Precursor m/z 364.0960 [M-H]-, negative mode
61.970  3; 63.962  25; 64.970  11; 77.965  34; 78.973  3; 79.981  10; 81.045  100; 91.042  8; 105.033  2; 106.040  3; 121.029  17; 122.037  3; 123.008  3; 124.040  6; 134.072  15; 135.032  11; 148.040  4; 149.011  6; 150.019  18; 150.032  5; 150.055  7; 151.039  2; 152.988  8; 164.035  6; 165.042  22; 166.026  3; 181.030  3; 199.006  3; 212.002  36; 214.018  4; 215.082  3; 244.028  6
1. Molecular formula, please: C16H19N3O5S
2. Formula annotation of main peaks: 212.002 C8H6NO4S-; 134.072 C7H8N3-; 121.029 C7H5O2-; 81.045 C4H5N2-; 79.981 H2NO2S-; 77.965 NO2S-; 64.970 HO2S-; 63.962 O2S-
3. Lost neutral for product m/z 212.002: C8H12N2O
4. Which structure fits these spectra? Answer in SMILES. c1(S(=O)(=O)NC2CCn3nccc3C2)cc(C(=O)OC)ccc1OC
5. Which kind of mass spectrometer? Orbitrap ID-X
6. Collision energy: NCE 60
